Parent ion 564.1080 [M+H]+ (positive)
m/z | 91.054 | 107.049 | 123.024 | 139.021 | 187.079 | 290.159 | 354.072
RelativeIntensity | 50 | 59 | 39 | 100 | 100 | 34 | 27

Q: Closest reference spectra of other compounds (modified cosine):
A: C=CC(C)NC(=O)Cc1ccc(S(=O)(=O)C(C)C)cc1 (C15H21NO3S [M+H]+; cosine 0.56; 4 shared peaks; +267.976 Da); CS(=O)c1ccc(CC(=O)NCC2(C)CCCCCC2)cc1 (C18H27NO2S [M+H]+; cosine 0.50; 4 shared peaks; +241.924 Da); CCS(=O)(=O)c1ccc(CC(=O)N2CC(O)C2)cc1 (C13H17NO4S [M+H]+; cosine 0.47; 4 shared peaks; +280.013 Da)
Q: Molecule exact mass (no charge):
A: 563.1001
Q: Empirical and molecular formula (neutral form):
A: C25H20F7NO4S
Q: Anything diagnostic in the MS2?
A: 91.054 = benzyl/tropylium
Q: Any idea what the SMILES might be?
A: CCS(=O)(=O)c1ccc(CC(=O)Nc2ccc(-c3ccc(C(O)(C(F)(F)F)C(F)(F)F)cc3F)cc2)cc1
Q: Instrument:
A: Orbitrap ID-X
Q: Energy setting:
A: stepped or merged NCE 20/45/60
